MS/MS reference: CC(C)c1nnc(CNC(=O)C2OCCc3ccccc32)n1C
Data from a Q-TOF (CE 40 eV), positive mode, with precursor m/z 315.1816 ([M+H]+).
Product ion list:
Masse 79.055, Int. 3 / Masse 91.054, Int. 4 / Masse 103.054, Int. 3 / Masse 105.070, Int. 15 / Masse 111.080, Int. 3 / Masse 115.055, Int. 5 / Masse 126.103, Int. 3 / Masse 133.065, Int. 100 / Masse 138.103, Int. 9
Ion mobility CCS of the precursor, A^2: 177.4
